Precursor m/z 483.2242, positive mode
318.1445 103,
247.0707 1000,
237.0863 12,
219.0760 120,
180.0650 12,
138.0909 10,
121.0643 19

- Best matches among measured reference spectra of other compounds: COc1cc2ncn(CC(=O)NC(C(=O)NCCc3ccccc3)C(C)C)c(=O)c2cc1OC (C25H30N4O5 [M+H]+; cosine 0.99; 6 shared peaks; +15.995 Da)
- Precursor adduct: [M+H]+
- Molecular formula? C25H30N4O6
- Identify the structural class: Organic acids and derivatives > Carboxylic acids and derivatives > Amino acids, peptides, and analogues
- Structure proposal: COc1cc2ncn(CC(=O)NC(C(=O)NCCc3ccc(O)cc3)C(C)C)c(=O)c2cc1OC
- Instrument: Orbitrap ID-X
- Which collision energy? 30% (normalized)
